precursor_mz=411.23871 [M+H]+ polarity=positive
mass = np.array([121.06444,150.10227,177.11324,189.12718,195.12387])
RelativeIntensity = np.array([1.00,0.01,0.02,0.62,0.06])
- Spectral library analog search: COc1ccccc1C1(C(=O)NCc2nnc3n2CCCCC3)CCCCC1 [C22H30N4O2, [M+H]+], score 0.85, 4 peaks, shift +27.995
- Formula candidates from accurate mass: C13H28F2N10O3 (+0.1 ppm), C19H35FO8 (-0.4 ppm), C23H30N4O3 (-0.9 ppm), C22H34O7 (+2.4 ppm), C13H31ClF4N8 (+4.4 ppm); 34 CHNOPSFCl formulas within 5 ppm
- Which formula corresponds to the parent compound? C23H30N4O3
- Predicted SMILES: COc1ccccc1C1(C(=O)NC2CCCN(c3ccn(C)n3)C2=O)CCCCC1
- Instrument: Orbitrap ID-X
- CE: NCE 30
